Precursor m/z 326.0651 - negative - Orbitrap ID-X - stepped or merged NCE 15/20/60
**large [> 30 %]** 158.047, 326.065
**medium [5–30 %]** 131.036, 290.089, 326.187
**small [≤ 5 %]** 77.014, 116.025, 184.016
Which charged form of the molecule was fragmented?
[M+Cl]-
Which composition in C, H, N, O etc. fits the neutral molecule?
C12H13N5O4
What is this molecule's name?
Toyocamycin
Elucidated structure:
N#Cc1cn(C2OC(CO)C(O)C2O)c2ncnc(N)c12
From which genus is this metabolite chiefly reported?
Streptomyces
